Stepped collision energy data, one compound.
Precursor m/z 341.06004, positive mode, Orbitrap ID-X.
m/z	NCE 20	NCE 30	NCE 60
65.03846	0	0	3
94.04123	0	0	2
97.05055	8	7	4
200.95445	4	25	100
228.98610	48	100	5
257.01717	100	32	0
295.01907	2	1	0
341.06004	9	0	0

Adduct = [M+H]+
Fragments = 257.01717 C11H14BrO2+; 228.98610 C9H10BrO2+
Formula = C13H17BrN4O2
Smiles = CCOc1cc(CNc2ncn[nH]2)cc(Br)c1OCC
